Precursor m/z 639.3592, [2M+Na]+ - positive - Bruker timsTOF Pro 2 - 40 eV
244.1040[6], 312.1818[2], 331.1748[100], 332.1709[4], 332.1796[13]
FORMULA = C15H24N4O3
RDBE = 6
